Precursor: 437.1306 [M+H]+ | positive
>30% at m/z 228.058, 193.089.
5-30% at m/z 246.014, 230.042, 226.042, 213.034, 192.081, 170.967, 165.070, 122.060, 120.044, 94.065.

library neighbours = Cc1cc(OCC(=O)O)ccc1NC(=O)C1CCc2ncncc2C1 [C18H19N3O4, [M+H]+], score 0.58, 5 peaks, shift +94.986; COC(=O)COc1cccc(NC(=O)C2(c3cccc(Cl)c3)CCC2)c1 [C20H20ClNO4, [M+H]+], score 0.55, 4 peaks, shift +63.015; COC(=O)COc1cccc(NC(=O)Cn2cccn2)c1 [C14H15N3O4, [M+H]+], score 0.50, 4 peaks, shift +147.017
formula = C21H25ClN2O4S
fragments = 228.058 C14H11ClN+; 226.042 C14H9ClN+; 165.070 C13H9+
rdbe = 10
smiles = CN1c2ccccc2C(NCCCCCCC(=O)O)c2ccc(Cl)cc2S1(=O)=O
name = Tianeptine
instrument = Orbitrap ID-X
collision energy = NCE 60%
